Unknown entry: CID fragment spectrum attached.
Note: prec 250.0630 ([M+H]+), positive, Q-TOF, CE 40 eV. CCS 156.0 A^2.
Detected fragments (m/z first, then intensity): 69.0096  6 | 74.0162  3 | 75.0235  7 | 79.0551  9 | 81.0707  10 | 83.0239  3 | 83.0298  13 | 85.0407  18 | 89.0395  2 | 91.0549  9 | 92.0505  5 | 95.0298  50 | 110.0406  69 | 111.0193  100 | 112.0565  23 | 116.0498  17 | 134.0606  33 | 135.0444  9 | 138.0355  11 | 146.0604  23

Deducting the [M+H]+ adduct from the precursor gives 250.0630 - 1.0073 = 249.0557 Da.
The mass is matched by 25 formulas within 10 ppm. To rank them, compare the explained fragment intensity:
C11H8FN3O3 +3.0 ppm, 100%
C6H9ClFN7O +6.5 ppm, 100%
C8H9F2N3O4 -1.6 ppm, 96%
C9H13FNO4P -3.6 ppm, 86%
Tied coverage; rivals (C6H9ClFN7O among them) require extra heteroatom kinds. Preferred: C11H8FN3O3, +3.0 ppm, RDBE 9.
Identify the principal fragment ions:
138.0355 C7H5FNO+, loss of C4H4N2O2
112.0565 C6H7FN+, loss of C5H2N2O3
111.0193 C4H3N2O2+, loss of C7H6FNO
110.0406 C6H5FN+, loss of C5H4N2O3
95.0298 C6H4F+, loss of C5H5N3O3
85.0407 C3H5N2O+, loss of C8H4FNO2
75.0235 C6H3+, loss of C5H6FN3O3
Likely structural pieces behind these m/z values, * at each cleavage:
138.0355 *C(=O)Nc1cccc(F)c1
112.0565 *Nc1cccc(F)c1
111.0193 *C(=O)Nc1ccon1
110.0406 *Nc1cccc(F)c1
Annotation: O=C(Nc1cccc(F)c1)C(=O)Nc1ccon1, C11H8FN3O3
